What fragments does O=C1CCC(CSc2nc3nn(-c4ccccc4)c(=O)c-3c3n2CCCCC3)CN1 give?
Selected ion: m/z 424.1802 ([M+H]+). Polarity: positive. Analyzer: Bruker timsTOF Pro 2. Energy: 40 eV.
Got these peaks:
|mz|Relative|ion|
|:---|:---|:---|
|112.076|9|C6H10NO+|
|258.057|3||
|271.065|2|C13H11N4OS+|
|281.139|4|C16H17N4O+|
|312.104|10||
|313.112|100|C16H17N4OS+|
|315.111|8||
|424.180|90|C22H26N5O2S+|
CCS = 199.7
